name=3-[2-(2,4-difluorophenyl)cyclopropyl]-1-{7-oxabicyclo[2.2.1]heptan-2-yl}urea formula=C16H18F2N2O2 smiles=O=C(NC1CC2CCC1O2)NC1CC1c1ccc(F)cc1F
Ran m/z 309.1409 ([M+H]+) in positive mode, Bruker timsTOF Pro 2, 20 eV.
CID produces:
BEGIN PEAKS
#1 79.055	74
#2 96.082	69
#3 97.065	73
#4 114.092	1000
#5 153.053	41
#6 170.078	937
#7 309.141	495
END PEAKS
